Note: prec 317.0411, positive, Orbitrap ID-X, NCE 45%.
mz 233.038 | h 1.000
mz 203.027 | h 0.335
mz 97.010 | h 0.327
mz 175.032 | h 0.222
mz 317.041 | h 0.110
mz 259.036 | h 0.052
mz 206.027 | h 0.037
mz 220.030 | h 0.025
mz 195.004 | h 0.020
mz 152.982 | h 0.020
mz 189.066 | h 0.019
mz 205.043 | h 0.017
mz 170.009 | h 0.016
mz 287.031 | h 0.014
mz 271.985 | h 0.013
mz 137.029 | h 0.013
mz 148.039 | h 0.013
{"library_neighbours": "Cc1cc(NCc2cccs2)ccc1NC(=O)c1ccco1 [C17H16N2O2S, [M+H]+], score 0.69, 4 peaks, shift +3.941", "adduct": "[M+H]+", "neutral_mass": "316.0340", "formula": "C15H12N2O2S2", "smiles": "c1cc(Cc2csc(Nc3ccc4c(c3)OCO4)n2)cs1"}
